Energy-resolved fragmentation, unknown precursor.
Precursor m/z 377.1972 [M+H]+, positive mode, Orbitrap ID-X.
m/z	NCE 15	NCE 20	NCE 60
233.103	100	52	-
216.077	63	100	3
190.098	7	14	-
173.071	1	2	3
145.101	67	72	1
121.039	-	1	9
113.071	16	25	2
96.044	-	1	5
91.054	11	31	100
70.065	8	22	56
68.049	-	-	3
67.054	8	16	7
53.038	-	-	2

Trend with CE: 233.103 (C11H13N4O2+) dominant early, 91.054 (C7H7+) dominant late.
- Formula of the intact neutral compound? C22H24N4O2
- Output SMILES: c1ccccc1C(NC(=O)N1CCC(Oc2ccc(C#N)cn2)C1)C1CCC1
